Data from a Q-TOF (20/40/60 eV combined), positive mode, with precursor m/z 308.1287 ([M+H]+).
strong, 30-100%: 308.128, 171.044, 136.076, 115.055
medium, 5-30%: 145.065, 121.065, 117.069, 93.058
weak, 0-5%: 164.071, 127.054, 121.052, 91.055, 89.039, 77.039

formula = C19H17NO3
smiles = c1cc(C(=O)Nc2ccc(OC)cc2C)oc1-c1ccccc1
